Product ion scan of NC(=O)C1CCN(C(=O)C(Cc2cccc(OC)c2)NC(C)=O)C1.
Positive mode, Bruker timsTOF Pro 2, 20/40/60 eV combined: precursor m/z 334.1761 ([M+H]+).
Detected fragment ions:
#M/Z	I(rel)
115.088	100.0
150.091	68.6
98.061	49.3
86.058	24.1
70.065	14.1
121.067	13.8
161.059	13.8
133.064	11.4
91.054	10.2
178.085	8.7
190.097	6.5
161.055	6.1
178.083	4.9
165.094	4.8
175.093	4.4
93.072	4.4
162.068	4.1
CCS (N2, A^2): 177.5
